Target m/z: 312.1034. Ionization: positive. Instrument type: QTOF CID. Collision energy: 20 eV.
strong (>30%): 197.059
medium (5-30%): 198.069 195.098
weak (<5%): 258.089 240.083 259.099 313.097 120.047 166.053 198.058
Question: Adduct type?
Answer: [M+H-NH3]+
Question: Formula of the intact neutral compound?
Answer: C18H17FN2O3
Question: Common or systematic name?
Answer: (2S,4R)-4-fluoro-1-(3-phenoxybenzoyl)pyrrolidine-2-carboxamide
Question: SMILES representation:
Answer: NC(=O)C1CC(F)CN1C(=O)c1cccc(Oc2ccccc2)c1
